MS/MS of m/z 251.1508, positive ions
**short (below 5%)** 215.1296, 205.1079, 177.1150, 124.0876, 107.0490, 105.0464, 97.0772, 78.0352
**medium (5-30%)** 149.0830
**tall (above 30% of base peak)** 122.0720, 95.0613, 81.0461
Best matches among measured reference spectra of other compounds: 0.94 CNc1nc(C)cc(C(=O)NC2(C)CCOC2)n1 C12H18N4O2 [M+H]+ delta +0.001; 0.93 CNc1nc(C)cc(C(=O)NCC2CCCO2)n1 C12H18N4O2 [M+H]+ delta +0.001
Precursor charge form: [M+H]+
What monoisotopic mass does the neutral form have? 250.1430
Formula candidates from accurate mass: C12H18N4O2 (+2.2 ppm), C9H19FN4O3 (-2.4 ppm), C10H23N2O3P (-4.4 ppm), C11H23ClN2O2 (-5.1 ppm), C11H22O6 (+7.5 ppm); 7 CHNOPSFCl formulas within 10 ppm
What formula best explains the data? C12H18N4O2
Give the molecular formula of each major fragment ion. 149.0830 C7H9N4+; 122.0720 C6H8N3+; 95.0613 C5H7N2+; 78.0352 C5H4N+
Annotated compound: N-[(1-hydroxycyclobutyl)methyl]-6-methyl-2-(methylamino)pyrimidine-4-carboxamide
What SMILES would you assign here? CNc1nc(C)cc(C(=O)NCC2(O)CCC2)n1
Which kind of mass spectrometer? Bruker timsTOF Pro 2
CE: 40 eV
CCS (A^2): 166.3
